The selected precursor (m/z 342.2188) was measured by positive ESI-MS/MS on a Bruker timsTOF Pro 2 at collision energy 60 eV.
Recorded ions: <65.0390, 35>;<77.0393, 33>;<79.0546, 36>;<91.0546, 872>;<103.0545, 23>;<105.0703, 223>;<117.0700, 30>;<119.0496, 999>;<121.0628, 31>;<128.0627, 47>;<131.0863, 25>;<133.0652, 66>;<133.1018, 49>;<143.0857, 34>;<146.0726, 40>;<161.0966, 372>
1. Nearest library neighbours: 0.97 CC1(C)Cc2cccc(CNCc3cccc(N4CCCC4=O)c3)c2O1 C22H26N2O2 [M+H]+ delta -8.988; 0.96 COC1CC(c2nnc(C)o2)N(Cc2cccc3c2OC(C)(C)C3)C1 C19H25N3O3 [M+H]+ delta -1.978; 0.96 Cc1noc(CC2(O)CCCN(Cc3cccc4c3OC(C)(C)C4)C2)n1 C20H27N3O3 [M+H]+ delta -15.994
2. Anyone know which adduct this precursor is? [M+H]+
3. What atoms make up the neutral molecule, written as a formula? C20H27N3O2
4. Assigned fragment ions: 161.0966 C11H13O+, 119.0496 C8H7O+, 91.0546 C7H7+
5. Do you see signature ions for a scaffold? 91.0546 = benzyl/tropylium, 77.0393 = phenyl
6. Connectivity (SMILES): Cn1cc(C2OCCC2CNCc2cccc3c2OC(C)(C)C3)cn1
